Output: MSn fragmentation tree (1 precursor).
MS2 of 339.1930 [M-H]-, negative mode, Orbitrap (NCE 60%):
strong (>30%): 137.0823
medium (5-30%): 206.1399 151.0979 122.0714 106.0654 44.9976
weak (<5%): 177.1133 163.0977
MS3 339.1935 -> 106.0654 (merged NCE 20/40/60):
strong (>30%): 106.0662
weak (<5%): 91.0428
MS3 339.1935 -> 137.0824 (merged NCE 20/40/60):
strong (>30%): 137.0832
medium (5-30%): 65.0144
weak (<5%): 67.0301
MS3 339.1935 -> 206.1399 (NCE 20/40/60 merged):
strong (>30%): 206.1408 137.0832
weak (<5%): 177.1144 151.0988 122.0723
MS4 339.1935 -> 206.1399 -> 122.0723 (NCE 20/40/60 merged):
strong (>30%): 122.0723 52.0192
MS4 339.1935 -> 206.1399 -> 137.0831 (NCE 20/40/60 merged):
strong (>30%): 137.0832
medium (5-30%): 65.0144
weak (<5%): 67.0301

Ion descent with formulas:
C18H23N6O- -(C11H15N5O)-> C7H8N-
C18H23N6O- -(C12H14N2O)-> C6H9N4-
C18H23N6O- -(C8H7NO)-> C10H16N5- -(C4H8N2)-> C6H8N3-
C18H23N6O- -(C8H7NO)-> C10H16N5- -(C4H7N)-> C6H9N4-
1. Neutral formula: C18H24N6O
2. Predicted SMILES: C1CN(c2cnnc(N(C)C)c2)CCN1C(=O)Nc1cccc(C)c1
